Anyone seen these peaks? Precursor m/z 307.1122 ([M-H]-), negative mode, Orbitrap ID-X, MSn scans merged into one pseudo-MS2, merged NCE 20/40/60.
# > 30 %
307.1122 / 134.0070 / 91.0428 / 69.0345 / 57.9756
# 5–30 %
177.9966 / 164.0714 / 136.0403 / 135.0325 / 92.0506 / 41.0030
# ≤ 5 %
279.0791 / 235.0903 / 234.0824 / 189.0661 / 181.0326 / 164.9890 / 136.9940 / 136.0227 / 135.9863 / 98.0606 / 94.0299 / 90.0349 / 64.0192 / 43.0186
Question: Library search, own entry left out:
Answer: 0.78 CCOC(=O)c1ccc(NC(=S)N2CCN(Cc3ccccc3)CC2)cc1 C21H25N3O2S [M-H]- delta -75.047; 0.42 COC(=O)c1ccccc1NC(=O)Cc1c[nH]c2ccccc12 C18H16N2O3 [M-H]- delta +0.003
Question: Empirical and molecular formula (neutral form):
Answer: C15H20N2O3S
Question: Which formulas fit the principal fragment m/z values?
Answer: 177.9966 C8H4NO2S-; 164.0714 C9H10NO2-; 135.0325 C7H5NO2-; 134.0070 C7H4NS-; 92.0506 C6H6N-; 91.0428 C6H5N-; 69.0345 C4H5O-; 57.9756 CNS-
Question: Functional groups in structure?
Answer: ester; alcohol; aniline nitrogen; benzene ring; piperidine
Question: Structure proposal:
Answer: CCOC(=O)c1ccc(NC(=S)N2CCC(O)CC2)cc1
